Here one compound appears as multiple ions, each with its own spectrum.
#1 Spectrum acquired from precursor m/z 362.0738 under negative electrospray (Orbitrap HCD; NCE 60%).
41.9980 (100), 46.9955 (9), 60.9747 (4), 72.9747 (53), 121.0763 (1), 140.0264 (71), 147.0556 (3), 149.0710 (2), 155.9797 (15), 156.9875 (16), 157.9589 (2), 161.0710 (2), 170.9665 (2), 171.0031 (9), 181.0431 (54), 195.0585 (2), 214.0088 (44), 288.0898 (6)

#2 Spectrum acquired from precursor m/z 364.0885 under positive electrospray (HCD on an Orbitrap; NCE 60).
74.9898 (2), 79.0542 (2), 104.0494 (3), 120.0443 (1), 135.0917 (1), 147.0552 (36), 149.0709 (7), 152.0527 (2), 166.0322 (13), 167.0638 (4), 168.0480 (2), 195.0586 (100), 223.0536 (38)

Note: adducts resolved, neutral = 363.0811 from 362.0738 as [M-H]-, 363.0812 from 364.0885 as [M+H]+.
Determine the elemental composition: C17H18ClN3O2S. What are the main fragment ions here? from the [M-H]- precursor, 72.9747 C2HOS-, 46.9955 CH3S-, 41.9980 CNO-. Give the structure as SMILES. Cc1c(Cl)cccc1NC(=O)CSc1nc(=O)[nH]c2c1CCCC2.
